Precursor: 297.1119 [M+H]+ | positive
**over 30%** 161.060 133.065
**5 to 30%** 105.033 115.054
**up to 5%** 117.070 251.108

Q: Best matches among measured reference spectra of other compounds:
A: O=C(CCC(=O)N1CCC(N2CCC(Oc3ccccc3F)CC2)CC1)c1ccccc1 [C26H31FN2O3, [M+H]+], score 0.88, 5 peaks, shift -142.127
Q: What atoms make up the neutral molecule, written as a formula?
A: C18H16O4
Q: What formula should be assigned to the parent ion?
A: C18H17O4+
Q: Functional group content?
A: ketone; benzene ring
Q: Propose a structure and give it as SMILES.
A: O=C(CCC(=O)c1ccc2c(c1)OCCO2)c1ccccc1
Q: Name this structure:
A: Dalosirvat
Q: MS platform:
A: Orbitrap ID-X
Q: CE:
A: NCE 30%
